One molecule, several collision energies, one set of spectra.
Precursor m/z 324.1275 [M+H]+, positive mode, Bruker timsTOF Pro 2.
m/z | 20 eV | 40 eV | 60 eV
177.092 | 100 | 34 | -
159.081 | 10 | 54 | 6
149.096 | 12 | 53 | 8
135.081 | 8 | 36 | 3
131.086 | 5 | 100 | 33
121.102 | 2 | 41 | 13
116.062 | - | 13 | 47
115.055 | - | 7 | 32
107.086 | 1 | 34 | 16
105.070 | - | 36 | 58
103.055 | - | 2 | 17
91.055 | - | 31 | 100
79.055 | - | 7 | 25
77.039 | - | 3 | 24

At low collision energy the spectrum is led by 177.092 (C11H13O2+); at high energy, 91.055 (C7H7+) takes over.
Product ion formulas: 177.092 C11H13O2+; 159.081 C11H11O+; 149.096 C10H13O+; 135.081 C9H11O+; 131.086 C10H11+; 121.102 C9H13+; 116.062 C9H8+; 115.055 C9H7+
Formula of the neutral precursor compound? C16H21NO4S
Top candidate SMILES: CC#CCN(C)S(=O)(=O)c1c(C)cc(C)c(CC(=O)O)c1C
